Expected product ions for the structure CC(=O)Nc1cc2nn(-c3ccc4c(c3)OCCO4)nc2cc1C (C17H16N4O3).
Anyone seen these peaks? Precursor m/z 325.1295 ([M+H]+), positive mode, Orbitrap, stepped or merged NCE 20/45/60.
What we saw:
# ABUNDANT, 30-100%
325.1297
# LESS ABUNDANT, 5-30%
119.0604, 150.0552, 184.0639, 283.1199, 284.1038
# LOW ABUNDANCE, 0-5%
79.0181, 136.0521, 199.0870, 227.0936, 240.0898, 268.0969
